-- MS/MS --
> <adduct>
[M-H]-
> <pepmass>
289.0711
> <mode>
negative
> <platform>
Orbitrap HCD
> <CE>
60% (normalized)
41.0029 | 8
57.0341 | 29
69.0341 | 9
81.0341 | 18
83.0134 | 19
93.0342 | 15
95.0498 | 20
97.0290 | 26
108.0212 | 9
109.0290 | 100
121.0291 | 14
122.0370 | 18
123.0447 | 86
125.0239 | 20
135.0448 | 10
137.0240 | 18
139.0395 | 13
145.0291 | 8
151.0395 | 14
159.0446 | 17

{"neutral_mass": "290.0790", "precursor_ion": "C15H13O6-", "fragments": "137.0240 C7H5O3-, 125.0239 C6H5O3-, 123.0447 C7H7O2-, 122.0370 C7H6O2-, 109.0290 C6H5O2-, 97.0290 C5H5O2-, 95.0498 C6H7O-, 57.0341 C3H5O-", "formula": "C15H14O6", "rdbe": "9", "class": "Phenylpropanoids and polyketides > Flavonoids > Flavans", "np_class": "Shikimates and Phenylpropanoids / Flavonoids / Flavan-3-ols", "groups": "phenol, alcohol, benzene ring", "smiles": "Oc1cc(O)c2c(c1)OC(c1ccc(O)c(O)c1)C(O)C2", "reported_from": "Camellia sinensis, Vitis vinifera, Malus pumila and others"}
